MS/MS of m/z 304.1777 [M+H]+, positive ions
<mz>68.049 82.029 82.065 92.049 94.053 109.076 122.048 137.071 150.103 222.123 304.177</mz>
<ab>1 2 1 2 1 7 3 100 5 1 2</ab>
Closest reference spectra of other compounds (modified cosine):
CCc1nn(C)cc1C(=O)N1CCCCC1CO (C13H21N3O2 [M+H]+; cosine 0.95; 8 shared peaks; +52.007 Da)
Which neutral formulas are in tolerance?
C15H21N5O2 (+3.0 ppm), C12H25ClF3N3 (+5.0 ppm), C12H25N5O2S (-8.2 ppm); 15 CHNOPSFCl formulas within 10 ppm
What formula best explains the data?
C15H21N5O2
Name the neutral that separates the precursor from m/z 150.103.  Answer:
C7H10N2O2
Deduced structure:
CCc1nn(C)cc1C(=O)NC1CCOC1c1cnn(C)c1
Instrument:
Bruker timsTOF Pro 2
Collision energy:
20/40/60 eV combined
CCS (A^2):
175.9
